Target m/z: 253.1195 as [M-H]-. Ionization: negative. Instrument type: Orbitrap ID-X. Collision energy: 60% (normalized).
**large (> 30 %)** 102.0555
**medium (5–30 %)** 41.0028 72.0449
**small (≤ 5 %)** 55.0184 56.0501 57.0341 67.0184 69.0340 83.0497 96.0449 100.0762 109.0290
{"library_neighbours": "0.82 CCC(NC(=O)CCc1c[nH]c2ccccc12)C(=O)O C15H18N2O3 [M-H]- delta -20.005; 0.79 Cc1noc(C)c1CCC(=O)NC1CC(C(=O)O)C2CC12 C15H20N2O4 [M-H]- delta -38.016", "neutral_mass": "254.1267", "formula": "C12H18N2O4", "smiles": "Cc1noc(C)c1CCC(=O)N(C)C(C)C(=O)O"}
